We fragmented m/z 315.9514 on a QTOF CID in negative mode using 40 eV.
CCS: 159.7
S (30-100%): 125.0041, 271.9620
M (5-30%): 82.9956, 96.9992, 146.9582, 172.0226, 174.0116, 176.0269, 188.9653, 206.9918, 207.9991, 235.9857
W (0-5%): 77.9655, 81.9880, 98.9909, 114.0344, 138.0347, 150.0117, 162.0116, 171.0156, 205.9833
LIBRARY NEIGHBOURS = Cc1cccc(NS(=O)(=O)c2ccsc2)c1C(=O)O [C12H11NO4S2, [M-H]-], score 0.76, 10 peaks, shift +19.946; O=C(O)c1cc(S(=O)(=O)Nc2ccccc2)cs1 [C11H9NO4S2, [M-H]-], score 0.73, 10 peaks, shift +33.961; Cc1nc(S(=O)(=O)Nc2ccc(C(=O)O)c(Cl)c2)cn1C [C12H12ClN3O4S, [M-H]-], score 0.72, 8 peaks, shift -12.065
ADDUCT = [M-H]-
FORMULA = C11H8ClNO4S2
FRAGMENTS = 271.9620 C10H7ClNO2S2-, 235.9857 C10H6NO2S2-, 146.9582 C4H3O2S2-, 82.9956 C4H3S-
NEUTRAL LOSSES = CO2 (carbon dioxide) to 271.9620
SMILES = O=C(O)c1c(Cl)cccc1NS(=O)(=O)c1ccsc1
NAME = 2-chloro-6-(thiophene-3-sulfonamido)benzoic acid
